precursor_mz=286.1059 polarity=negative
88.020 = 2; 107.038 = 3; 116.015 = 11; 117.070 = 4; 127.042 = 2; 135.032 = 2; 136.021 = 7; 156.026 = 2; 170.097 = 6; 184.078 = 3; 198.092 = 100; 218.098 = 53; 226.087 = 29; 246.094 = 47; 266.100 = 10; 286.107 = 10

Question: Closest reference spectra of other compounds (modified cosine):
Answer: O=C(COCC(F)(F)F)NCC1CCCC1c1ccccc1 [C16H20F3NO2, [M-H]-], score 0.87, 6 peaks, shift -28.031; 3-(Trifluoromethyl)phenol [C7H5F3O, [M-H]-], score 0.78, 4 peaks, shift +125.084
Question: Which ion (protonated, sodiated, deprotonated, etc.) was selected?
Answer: [M-H]-
Question: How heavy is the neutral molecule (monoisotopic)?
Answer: 287.1133
Question: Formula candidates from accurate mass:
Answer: C14H16F3NO2 (-0.5 ppm), C8H18FN3O7 (+1.0 ppm), C10H23FNO3PS (+4.0 ppm), C14H22ClNOS (+7.4 ppm); 32 CHNOPSFCl formulas within 10 ppm
Question: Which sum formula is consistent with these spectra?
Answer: C14H16F3NO2
Question: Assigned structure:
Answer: O=C(COCC(F)(F)F)NC1CC1Cc1ccccc1
Question: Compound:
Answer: N-(2-benzylcyclopropyl)-2-(2,2,2-trifluoroethoxy)acetamide
Question: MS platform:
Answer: Bruker timsTOF Pro 2
Question: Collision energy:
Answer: 20 eV
Question: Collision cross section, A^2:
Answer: 164.7
